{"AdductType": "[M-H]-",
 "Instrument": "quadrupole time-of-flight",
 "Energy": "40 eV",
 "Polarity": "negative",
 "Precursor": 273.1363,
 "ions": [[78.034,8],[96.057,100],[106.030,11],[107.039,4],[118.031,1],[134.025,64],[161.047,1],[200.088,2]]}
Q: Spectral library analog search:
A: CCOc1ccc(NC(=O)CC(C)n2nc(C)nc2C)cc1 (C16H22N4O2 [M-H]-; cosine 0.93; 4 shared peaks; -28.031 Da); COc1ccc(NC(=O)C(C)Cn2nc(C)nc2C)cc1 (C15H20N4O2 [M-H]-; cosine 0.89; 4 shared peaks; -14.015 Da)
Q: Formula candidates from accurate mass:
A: C14H18N4O2 (+2.2 ppm), C11H22ClF3N2 (+4.4 ppm), C13H23ClN2O2 (-4.5 ppm), C9H18F4N4O (+6.9 ppm); 12 CHNOPSFCl formulas within 10 ppm
Q: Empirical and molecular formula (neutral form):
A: C14H18N4O2
Q: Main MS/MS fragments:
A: 134.025 C7H4NO2-; 106.030 C6H4NO-; 96.057 C4H6N3-; 78.034 C5H4N-
Q: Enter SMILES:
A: Cc1nc(C)nn1CCC(=O)Nc1ccc(OC)cc1
